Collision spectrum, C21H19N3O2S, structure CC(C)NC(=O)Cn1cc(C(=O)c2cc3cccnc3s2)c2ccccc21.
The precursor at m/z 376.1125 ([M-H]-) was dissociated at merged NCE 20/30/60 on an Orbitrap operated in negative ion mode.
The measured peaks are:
128.0495 100
291.0581 86 C17H11N2OS-
134.0060 22 C7H4NS-
263.0635 13 C16H11N2S-
376.1112 7 C21H18N3O2S-
172.0391 6
